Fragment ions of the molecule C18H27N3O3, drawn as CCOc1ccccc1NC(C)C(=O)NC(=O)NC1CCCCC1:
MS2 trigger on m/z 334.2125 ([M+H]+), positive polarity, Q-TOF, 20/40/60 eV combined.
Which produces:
short, 0-5%: 80.0499,83.0859,91.0545,92.0497,115.0506,197.1291,209.1285. medium, 5-30%: 100.1126,108.0448,109.0525,120.0448,135.0683,136.0760. tall, 30-100%: 164.1076,235.1084.
